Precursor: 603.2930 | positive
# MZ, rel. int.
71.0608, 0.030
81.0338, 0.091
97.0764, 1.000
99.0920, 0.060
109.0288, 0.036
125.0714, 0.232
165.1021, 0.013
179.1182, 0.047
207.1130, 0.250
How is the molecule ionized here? [2M+H]+. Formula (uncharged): C16H19N3O3. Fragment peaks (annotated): 207.1130 C11H15N2O2+, 125.0714 C6H9N2O+, 99.0920 C5H11N2+, 97.0764 C5H9N2+, 81.0338 C5H5O+. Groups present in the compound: amide; secondary amine; pyridine; piperazine; furan. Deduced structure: CC1CN(C(=O)c2ccc(Cn3ccccc3=O)o2)CCN1. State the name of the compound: 1-{[5-(3-methylpiperazine-1-carbonyl)furan-2-yl]methyl}-1,2-dihydropyridin-2-one. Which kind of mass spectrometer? Bruker timsTOF Pro 2. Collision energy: 60 eV. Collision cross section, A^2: 244.4.
